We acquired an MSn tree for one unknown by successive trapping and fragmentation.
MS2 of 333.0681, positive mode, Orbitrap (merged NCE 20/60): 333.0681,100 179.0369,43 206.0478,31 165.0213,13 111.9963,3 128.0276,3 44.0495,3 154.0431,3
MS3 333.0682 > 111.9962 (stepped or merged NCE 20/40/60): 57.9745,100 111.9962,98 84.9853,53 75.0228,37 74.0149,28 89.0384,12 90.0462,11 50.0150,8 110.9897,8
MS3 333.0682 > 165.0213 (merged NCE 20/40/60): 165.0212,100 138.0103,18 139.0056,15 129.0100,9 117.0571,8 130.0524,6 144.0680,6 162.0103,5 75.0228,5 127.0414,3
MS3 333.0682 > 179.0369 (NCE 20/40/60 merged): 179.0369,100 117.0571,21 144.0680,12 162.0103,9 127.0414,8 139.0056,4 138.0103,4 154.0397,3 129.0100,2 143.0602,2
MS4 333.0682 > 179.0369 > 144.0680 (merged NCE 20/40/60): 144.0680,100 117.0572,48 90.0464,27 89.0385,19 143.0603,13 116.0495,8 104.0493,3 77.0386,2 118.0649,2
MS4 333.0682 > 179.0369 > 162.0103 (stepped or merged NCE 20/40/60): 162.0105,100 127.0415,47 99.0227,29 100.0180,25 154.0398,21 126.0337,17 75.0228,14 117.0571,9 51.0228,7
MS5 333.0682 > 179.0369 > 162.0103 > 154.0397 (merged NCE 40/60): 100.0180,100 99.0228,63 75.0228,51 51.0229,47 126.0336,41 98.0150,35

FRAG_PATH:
C14H14ClN6S+ -(C11H12ClN3)-> C3H2N3S+
C14H14ClN6S+ -(C6H8N4S)-> C8H6ClN2+
1. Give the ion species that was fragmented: [M+H]+
2. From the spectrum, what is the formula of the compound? C14H13ClN6S
3. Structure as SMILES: Clc1ccc2ncnc(N3CCN(c4cnsn4)CC3)c2c1
4. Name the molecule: 6-chloro-4-[4-(1,2,5-thiadiazol-3-yl)piperazin-1-yl]quinazoline
